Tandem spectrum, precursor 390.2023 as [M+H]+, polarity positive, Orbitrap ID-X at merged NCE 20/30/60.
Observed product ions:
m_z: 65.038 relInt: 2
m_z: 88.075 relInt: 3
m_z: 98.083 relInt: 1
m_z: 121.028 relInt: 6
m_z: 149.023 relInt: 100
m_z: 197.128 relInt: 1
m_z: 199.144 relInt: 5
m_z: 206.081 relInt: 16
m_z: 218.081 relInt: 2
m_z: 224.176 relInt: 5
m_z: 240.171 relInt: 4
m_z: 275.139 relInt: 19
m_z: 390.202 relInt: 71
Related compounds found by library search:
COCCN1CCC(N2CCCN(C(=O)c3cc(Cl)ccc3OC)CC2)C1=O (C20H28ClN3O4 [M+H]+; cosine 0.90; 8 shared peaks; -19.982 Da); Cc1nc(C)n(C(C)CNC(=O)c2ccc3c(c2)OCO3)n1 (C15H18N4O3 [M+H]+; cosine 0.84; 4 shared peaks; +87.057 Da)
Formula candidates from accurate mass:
C20H27N3O5 (-0.1 ppm), C11H29FN7O5P (-0.4 ppm), C13H33ClN5O4P (-2.2 ppm); 38 CHNOPSFCl formulas within 5 ppm
Identify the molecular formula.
C20H27N3O5
Annotate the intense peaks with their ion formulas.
275.139 C15H19N2O3+; 240.171 C12H22N3O2+; 224.176 C12H22N3O+; 206.081 C11H12NO3+; 199.144 C10H19N2O2+; 149.023 C8H5O3+; 121.028 C7H5O2+
Annotated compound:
3-[4-(2H-1,3-BENZODIOXOLE-5-CARBONYL)-1,4-DIAZEPAN-1-YL]-1-(2-METHOXYETHYL)PYRROLIDIN-2-ONE
Inferred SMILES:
COCCN1CCC(N2CCCN(C(=O)c3ccc4c(c3)OCO4)CC2)C1=O
